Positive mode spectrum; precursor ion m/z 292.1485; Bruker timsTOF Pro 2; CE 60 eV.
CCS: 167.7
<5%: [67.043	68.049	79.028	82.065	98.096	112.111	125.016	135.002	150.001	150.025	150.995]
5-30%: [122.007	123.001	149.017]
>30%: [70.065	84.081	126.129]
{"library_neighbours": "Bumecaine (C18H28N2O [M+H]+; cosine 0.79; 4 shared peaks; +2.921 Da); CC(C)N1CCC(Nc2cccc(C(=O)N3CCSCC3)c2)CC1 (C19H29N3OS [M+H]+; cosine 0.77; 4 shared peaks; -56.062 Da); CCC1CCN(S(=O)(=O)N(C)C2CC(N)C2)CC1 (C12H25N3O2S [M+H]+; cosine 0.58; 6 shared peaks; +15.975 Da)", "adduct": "[M+H]+", "formula": "C15H21N3OS", "smiles": "O=C(CCN(CC(C)C)C1CC1)Nc1sccc1C#N"}
